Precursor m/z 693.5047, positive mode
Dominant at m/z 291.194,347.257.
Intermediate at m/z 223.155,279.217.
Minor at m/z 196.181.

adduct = [2M+H]+
formula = C18H30N6O
name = 3-(1,3-di-tert-butyl-1H-pyrazol-5-yl)-1-[3-(1H-imidazol-1-yl)propyl]urea
smiles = CC(C)(C)c1cc(NC(=O)NCCCn2ccnc2)n(C(C)(C)C)n1
instrument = Bruker timsTOF Pro 2
collision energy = 40 eV
ccs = 272.5
